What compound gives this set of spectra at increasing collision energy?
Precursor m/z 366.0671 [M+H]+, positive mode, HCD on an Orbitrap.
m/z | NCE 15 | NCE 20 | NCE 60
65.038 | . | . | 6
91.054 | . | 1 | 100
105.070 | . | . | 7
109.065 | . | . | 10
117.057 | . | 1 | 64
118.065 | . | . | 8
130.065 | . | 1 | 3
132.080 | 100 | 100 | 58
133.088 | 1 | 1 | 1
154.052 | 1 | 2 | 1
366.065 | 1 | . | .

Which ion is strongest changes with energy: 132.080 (C9H10N+) at the low end, 91.054 (C7H7+) at the high end.
1. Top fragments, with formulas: 132.080 C9H10N+; 117.057 C8H7N+; 91.054 C7H7+
2. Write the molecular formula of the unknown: C16H16ClN3O3S
3. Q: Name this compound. Indapamide
4. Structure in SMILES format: CC1Cc2ccccc2N1NC(=O)c1ccc(Cl)c(S(N)(=O)=O)c1
